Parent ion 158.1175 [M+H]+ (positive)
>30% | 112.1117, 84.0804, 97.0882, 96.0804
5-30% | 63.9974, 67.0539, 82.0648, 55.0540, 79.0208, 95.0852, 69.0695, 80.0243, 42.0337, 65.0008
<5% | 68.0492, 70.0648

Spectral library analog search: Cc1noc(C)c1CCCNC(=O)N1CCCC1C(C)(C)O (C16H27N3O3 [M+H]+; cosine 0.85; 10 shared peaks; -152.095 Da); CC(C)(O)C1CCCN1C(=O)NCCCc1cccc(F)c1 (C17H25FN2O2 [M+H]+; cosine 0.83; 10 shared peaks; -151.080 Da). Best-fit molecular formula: C8H15NO2. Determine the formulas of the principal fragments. 112.1117 C7H14N+; 97.0882 C6H11N+; 96.0804 C6H10N+; 84.0804 C5H10N+; 67.0539 C5H7+. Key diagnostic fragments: 84.0804 = tetrahydropyridinium (piperidine type). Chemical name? 3,3-dimethylpiperidine-2-carboxylic Acid. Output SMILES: CC1(C)CCCNC1C(=O)O. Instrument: Orbitrap ID-X. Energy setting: NCE 60.
